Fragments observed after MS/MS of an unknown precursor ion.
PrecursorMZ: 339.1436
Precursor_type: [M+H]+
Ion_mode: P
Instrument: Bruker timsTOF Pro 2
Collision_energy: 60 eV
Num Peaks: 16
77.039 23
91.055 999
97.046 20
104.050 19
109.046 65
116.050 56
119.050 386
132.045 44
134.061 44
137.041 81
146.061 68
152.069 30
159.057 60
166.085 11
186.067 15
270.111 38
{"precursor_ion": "C16H18F3N4O+", "fragments": "270.111 C14H15F3NO+; 152.069 C6H9F3N+; 146.061 C9H8NO+; 134.061 C8H8NO+; 132.045 C8H6NO+; 119.050 C8H7O+; 91.055 C7H7+", "formula": "C16H17F3N4O", "rdbe": "9", "groups": "amide; benzene ring; piperidine; trifluoromethyl", "smiles": "O=C(c1ccccc1Cn1cncn1)N1CCC(C(F)(F)F)CC1"}
